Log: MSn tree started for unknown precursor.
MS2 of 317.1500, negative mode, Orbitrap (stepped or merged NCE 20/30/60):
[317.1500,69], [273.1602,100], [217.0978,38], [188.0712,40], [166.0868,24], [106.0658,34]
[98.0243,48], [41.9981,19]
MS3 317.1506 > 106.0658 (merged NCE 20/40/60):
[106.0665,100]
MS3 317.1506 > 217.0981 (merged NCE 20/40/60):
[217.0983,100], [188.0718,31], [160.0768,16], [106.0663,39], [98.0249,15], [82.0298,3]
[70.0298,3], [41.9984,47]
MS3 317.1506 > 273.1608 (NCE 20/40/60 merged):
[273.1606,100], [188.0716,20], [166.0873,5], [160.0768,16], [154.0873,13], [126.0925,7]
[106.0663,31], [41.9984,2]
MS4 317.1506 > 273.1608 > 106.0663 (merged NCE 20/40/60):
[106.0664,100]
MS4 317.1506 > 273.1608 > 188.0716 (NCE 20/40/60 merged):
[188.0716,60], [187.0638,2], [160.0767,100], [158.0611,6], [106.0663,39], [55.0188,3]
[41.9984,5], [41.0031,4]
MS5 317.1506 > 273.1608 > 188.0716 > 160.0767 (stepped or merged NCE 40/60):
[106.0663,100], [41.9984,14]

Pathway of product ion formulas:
C17H21N2O4- -(C10H13NO4)-> C7H8N-
C17H21N2O4- -(C5H8O2)-> C12H13N2O2-
C17H21N2O4- -(CO2)-> C16H21N2O2- -(C9H13NO2)-> C7H8N-
C17H21N2O4- -(CO2)-> C16H21N2O2- -(C5H11N)-> C11H10NO2- -(CO)-> C10H10NO-
The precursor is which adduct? [M-H]-
Neutral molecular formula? C17H22N2O4
Annotated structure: Cc1ccc(NC(=O)C2CC(=O)N(CC(C)C)C2)cc1C(=O)O
